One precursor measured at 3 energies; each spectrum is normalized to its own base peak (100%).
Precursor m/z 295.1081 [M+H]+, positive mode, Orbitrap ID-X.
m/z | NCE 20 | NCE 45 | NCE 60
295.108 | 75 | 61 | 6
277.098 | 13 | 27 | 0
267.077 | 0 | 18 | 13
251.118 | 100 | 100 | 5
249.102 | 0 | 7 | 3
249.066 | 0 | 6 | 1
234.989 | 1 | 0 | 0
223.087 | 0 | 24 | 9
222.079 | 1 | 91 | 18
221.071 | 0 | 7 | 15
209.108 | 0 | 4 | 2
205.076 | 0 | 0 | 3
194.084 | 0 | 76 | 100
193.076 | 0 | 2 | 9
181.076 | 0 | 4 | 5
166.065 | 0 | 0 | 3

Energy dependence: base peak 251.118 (C16H15N2O+) at low CE -> 194.084 (C13H10N2+) at high CE.
Q: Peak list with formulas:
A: 277.098 C17H13N2O2+, 267.077 C15H11N2O3+, 251.118 C16H15N2O+, 223.087 C14H11N2O+, 222.079 C14H10N2O+, 221.071 C14H9N2O+, 194.084 C13H10N2+
Q: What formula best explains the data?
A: C17H14N2O3
Q: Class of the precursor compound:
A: Organoheterocyclic compounds > Quinolines and derivatives > Quinoline carboxylic acids
Q: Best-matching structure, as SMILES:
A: CCn1cc(C(=O)O)c(=O)c2ccc(-c3ccncc3)cc21
Q: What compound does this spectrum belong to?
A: Rosoxacin
